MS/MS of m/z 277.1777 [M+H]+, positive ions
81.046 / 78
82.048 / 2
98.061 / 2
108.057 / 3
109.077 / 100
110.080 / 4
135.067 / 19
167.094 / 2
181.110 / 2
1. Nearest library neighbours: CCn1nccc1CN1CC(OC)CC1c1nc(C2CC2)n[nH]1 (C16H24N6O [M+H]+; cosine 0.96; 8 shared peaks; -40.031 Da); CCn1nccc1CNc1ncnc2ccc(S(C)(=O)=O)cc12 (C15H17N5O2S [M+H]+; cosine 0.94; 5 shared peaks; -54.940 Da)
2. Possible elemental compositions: C13H20N6O (+2.0 ppm), C10H21FN6O2 (-2.1 ppm), C11H25N4O2P (-3.9 ppm), C8H20F4N6 (+6.8 ppm); 12 CHNOPSFCl formulas within 10 ppm
3. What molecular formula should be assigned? C13H20N6O
4. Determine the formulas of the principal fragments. 135.067 C6H7N4+, 109.077 C6H9N2+, 108.057 C5H6N3+, 81.046 C4H5N2+
5. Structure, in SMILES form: CCn1nccc1CN1CC(OC)CC1c1ncn[nH]1
6. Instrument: Bruker timsTOF Pro 2
7. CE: 40 eV
8. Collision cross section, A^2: 161.6
